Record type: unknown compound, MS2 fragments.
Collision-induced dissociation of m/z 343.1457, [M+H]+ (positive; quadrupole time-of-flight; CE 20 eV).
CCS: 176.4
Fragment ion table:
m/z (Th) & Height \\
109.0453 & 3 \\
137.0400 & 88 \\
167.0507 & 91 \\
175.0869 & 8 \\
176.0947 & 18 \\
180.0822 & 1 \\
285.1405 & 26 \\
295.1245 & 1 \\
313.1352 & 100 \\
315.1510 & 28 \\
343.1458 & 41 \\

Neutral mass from [M+H]+: 343.1457 - 1.0073 = 342.1384 Da.
For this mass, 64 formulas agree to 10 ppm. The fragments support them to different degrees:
C19H19FN2O3 +1.3 ppm, 100%
C16H20F2N2O4 -2.0 ppm, 57%
C14H20ClFN6O +3.8 ppm, 92%
C13H20FN6O2P +4.3 ppm, 65%
C12H16F2N8O2 +5.8 ppm, 65%
Under C19H19FN2O3, m/z 295.1245 reads as C18H16FN2O+; under C14H20ClFN6O it has no valid formula.
Chosen: C19H19FN2O3. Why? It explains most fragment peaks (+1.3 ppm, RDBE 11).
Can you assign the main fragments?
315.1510 C18H20FN2O2+, loss of carbon monoxide (CO)
313.1352 C18H18FN2O2+, loss of formaldehyde (CH2O)
285.1405 C17H18FN2O+, loss of C2H2O2
167.0507 C9H8FO2+, loss of C10H12N2O
137.0400 C8H6FO+, loss of C11H14N2O2
Output: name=4-[(6-fluoro-2,4-dihydro-1,3-benzodioxin-8-yl)methyl]-3-phenylpiperazin-2-one; formula=C19H19FN2O3; smiles=O=C1NCCN(Cc2cc(F)cc3c2OCOC3)C1c1ccccc1
